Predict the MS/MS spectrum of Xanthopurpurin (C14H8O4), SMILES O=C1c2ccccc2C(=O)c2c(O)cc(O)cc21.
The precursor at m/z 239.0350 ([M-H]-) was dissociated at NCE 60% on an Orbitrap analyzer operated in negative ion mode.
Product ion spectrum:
- BIG PEAKS: 195.0441 [C13H7O2-] / 211.0390 [C13H7O3-]
- MID-SIZE PEAKS: 167.0493 [C12H7O-] / 197.0235 / 210.0312 [C13H6O3-] / 239.0340 [C14H7O4-]
- SMALL PEAKS: 41.0028 / 155.0494 / 183.0441 [C12H7O2-]
